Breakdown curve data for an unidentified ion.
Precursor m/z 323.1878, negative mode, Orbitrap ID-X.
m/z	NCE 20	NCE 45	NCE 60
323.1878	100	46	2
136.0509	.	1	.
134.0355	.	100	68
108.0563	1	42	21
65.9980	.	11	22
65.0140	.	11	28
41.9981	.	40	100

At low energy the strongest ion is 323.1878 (C19H23N4O-), but at high energy 41.9981 (CNO-) outgrows it.
In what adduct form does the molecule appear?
[M-H]-
Which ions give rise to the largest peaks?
134.0355 C6H4N3O-, 108.0563 C5H6N3-, 65.9980 C3NO-, 65.0140 C3HN2-, 41.9981 CNO-
Molecular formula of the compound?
C19H24N4O
Predicted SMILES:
Cc1nnccc1NC(=O)N1CCC(CCc2ccccc2)CC1
So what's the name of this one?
N-(3-methylpyridazin-4-yl)-4-(2-phenylethyl)piperidine-1-carboxamide
